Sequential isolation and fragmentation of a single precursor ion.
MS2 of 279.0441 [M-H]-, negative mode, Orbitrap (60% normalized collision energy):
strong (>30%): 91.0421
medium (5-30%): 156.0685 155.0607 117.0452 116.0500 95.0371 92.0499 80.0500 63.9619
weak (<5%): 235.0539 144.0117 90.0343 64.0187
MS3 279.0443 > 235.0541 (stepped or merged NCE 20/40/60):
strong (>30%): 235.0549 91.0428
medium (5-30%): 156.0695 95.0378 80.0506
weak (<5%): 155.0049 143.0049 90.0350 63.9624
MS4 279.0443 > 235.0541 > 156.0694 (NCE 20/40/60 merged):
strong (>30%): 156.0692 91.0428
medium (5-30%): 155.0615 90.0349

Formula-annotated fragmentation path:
C12H11N2O4S- -(CO2)-> C11H11N2O2S-
formula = C12H12N2O4S
smiles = Cn1cc(S(=O)(=O)Nc2ccccc2)cc1C(=O)O
